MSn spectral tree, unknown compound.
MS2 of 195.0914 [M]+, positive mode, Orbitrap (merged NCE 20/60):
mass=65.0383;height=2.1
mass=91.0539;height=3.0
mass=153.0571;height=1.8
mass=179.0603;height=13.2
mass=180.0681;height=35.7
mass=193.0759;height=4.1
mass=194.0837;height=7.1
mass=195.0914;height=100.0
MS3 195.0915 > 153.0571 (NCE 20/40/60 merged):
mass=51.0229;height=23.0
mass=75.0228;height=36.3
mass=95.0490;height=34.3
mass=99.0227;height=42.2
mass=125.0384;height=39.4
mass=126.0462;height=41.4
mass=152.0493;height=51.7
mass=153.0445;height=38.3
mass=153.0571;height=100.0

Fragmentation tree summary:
C13H11N2+ -(C2H4N)-> C11H7N+
Q: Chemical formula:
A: C13H11N2+
Q: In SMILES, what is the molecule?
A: C[n+]1c2ccccc2nc2ccccc21
Q: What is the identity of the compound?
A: 5-methylphenazin-5-ium
